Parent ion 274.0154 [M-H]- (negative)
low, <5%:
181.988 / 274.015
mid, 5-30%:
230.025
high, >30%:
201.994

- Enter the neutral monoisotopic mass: 275.0228
- Formulas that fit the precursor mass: C9H11ClN3O3P (+0.1 ppm), C11H8F3NO2S (-0.4 ppm), C10H11Cl2N3O2 (-0.6 ppm), C8H7ClFN5O3 (+1.9 ppm), C8H15ClFNO2S2 (+3.6 ppm); 19 CHNOPSFCl formulas within 5 ppm
- Formula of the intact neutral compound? C11H8F3NO2S
- Losses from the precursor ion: CO2 (carbon dioxide) to 230.025
- Detected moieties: carboxylic acid, benzene ring, thiazole, trifluoromethyl
- In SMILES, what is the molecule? O=C(O)CCc1nc2cc(C(F)(F)F)ccc2s1
- Which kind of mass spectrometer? Orbitrap ID-X
- Energy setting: NCE 30
